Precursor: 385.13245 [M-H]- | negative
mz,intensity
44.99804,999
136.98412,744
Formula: C21H23ClN2O3
Smiles: O=C1CCCc2cc(C(=O)N(CCCO)Cc3cccc(Cl)c3)ccc2N1
Instrument: Orbitrap ID-X
Collision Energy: NCE 60%
